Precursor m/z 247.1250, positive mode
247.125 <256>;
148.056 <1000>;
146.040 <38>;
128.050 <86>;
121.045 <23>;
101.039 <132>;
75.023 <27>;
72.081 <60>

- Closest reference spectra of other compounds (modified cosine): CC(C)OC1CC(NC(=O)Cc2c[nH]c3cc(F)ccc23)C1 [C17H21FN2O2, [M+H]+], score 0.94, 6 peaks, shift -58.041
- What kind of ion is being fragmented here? [M+H]+
- Which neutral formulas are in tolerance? C16H19Cl (+0.8 ppm), C11H16F2N2O2 (-1.1 ppm), C12H20FO2P (-3.1 ppm), C14H15FN2O (+3.6 ppm); 11 CHNOPSFCl formulas within 10 ppm
- Elemental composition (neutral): C14H15FN2O
- Seeing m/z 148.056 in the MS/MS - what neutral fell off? C5H9NO
- Give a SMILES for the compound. CC1CN(C(=O)Cc2c[nH]c3cc(F)ccc23)C1
- MS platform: Bruker timsTOF Pro 2
- Energy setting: 20/40/60 eV combined
- CCS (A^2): 157.1
